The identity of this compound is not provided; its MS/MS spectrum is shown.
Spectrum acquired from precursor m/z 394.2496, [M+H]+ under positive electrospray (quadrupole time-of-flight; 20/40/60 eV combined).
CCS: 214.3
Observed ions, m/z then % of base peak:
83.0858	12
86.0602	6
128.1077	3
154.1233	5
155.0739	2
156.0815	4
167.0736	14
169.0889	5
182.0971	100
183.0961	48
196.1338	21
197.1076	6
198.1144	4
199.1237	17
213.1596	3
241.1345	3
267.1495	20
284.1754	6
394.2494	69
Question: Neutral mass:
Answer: 393.2416
Question: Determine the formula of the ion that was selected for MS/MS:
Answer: C24H32N3O2+
Question: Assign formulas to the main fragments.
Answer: 267.1495 C17H19N2O+, 199.1237 C13H15N2+, 196.1338 C11H18NO2+, 182.0971 C13H12N+, 167.0736 C12H9N+
Question: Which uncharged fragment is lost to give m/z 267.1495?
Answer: C7H13NO
Question: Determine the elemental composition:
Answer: C24H31N3O2
Question: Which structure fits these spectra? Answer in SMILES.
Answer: CC(CC(=O)NC(C)c1ccc(-c2ccncc2)cc1)NC(=O)C1CCCCC1
